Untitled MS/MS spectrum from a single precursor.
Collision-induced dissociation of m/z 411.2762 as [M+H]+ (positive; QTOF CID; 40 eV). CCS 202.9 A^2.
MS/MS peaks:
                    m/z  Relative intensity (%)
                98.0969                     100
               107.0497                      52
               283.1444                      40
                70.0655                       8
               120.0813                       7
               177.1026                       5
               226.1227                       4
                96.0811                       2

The [M+H]+ assignment implies a neutral mass of 411.2762 - 1.0073 = 410.2689 Da.
The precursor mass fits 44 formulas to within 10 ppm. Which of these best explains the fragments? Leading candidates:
C24H34N4O2 +1.8 ppm, 100%
C19H35ClN8 +3.9 ppm, 100%
C20H30N10 +8.4 ppm, 100%
The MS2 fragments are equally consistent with C24H34N4O2 and with C20H30N10; C24H34N4O2 is the formula (+1.8 ppm, RDBE 10).
Working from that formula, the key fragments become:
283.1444 C17H19N2O2+, loss of C7H16N2
226.1227 C15H16NO+, loss of C9H19N3O
177.1026 C10H13N2O+, loss of C14H22N2O
120.0813 C8H10N+, loss of C16H25N3O2
107.0497 C7H7O+, loss of C17H28N4O
98.0969 C6H12N+, loss of C18H23N3O2
70.0655 C4H8N+, loss of C20H27N3O2
Each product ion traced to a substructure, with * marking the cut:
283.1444 *CC(NC(=O)N(C)Cc1cccc(O)c1)c1ccccc1
107.0497 *Cc1cccc(O)c1
98.0969 *C1CCN(C)CC1
Top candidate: 3-[(3-hydroxyphenyl)methyl]-3-methyl-1-{2-[methyl(1-methylpiperidin-4-yl)amino]-1-phenylethyl}urea, C24H34N4O2, SMILES CN1CCC(N(C)CC(NC(=O)N(C)Cc2cccc(O)c2)c2ccccc2)CC1
